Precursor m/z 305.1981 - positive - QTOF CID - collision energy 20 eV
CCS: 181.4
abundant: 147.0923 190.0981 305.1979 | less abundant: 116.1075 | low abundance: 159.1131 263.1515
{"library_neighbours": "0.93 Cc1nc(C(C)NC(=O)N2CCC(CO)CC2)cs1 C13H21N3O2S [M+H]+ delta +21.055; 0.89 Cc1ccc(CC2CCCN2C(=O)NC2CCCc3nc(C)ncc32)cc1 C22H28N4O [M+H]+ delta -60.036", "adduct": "[M+H]+", "formula": "C16H24N4O2", "precursor_ion": "C16H25N4O2+", "smiles": "Cc1ncc2c(n1)CCC(NC(=O)N1CC(OC(C)C)C1)C2"}
